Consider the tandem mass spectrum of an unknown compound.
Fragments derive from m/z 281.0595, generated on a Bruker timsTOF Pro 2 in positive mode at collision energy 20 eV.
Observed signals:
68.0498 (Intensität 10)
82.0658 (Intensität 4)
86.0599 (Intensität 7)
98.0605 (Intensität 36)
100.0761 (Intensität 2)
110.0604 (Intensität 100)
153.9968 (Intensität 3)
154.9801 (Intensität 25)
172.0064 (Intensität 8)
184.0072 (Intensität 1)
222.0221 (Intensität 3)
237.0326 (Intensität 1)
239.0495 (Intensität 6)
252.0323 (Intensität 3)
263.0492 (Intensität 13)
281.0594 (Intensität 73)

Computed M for [M+H]+: 281.0595 - 1.0073 = 280.0522
Considering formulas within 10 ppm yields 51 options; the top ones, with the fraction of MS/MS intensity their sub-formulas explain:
C11H10FN4O2P -1.1 ppm, 100%
C12H12N2O4S +1.6 ppm, 100%
C12H10ClFN4O -1.8 ppm, 99%
C7H13ClN6O2S +4.6 ppm, 100%
C9H10F2N2O6 +5.5 ppm, 99%
Rather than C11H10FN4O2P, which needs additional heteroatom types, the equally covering C12H12N2O4S is selected (+1.6 ppm, RDBE 8).
Product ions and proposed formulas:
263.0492 C12H11N2O3S+, loss of water (H2O)
239.0495 C10H11N2O3S+, loss of C2H2O
172.0064 C6H6NO3S+, loss of C6H7NO
154.9801 C6H3O3S+, loss of C6H10N2O
110.0604 C6H8NO+, loss of C6H5NO3S
98.0605 C5H8NO+, loss of C7H5NO3S
68.0498 C4H6N+, loss of C8H7NO4S
The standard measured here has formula C12H12N2O4S and structure o1nc(C)c(CNC(=O)c2ccc(C(=O)O)s2)c1C.
